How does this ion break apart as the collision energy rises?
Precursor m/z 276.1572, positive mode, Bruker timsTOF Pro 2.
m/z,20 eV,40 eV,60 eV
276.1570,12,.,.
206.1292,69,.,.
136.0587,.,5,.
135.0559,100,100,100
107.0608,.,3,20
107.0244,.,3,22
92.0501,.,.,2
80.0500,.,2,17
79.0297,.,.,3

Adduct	[M+H]+
Fragments	206.1292 C11H16N3O+; 135.0559 C7H7N2O+; 107.0608 C6H7N2+; 107.0244 C5H3N2O+; 80.0500 C5H6N+
Formula	C12H17N7O
Name	N-[1-(1H-1,2,3,4-tetrazol-5-yl)butyl]-5H,6H,7H-pyrrolo[1,2-a]imidazole-2-carboxamide
Smiles	CCCC(NC(=O)c1cn2c(n1)CCC2)c1nnn[nH]1
